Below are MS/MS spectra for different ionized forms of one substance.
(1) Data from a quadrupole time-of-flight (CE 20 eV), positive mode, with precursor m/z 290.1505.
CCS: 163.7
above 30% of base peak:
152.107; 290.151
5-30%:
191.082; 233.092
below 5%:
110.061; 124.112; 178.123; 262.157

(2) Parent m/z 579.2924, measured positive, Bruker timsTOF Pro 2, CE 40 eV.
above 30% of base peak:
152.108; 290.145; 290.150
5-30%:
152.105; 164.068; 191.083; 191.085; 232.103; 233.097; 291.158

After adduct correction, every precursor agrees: 289.1432 from 290.1505 as [M+H]+, 289.1426 from 579.2924 as [2M+H]+.
formula	C15H19N3O3
fragments	from the [M+H]+ precursor, 233.092 C12H13N2O3+, 191.082 C10H11N2O2+, 178.123 C11H16NO+, 152.107 C9H14NO+, 124.112 C8H14N+
smiles	N1(C(=O)c2ccon2)CCC2C(CCC(=O)N2C2CC2)C1
